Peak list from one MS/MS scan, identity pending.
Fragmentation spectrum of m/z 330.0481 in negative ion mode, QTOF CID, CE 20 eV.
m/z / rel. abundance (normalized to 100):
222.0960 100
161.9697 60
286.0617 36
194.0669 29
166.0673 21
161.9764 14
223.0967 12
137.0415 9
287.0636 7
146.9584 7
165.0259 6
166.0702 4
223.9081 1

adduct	[M-H]-
neutral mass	331.0548
precursor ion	C13H16NO5S2-
fragments	161.9697 C4H4NO2S2-; 146.9584 C4H3O2S2-
formula	C13H17NO5S2
rdbe	6
groups	carboxylic acid, alcohol, sulfonamide, piperidine, thiophene
smiles	O=C(O)c1cc(S(=O)(=O)N2CCC(C3(O)CC3)CC2)cs1
